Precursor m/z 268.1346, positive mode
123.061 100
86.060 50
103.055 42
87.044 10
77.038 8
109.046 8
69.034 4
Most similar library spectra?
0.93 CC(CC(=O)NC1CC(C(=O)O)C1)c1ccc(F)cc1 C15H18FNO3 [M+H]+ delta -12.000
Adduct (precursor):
[M+H]+
Molecule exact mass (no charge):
267.1271
Top-ranked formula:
C14H18FNO3
Assigned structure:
CC(CC(=O)NCCCC(=O)O)c1ccc(F)cc1
Which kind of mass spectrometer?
Bruker timsTOF Pro 2
CE:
40 eV
CCS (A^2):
159.8
